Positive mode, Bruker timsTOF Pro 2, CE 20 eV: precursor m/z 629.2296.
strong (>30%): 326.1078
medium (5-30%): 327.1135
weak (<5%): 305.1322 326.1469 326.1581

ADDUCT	[2M+Na]+
FORMULA	C13H16F3N3O2
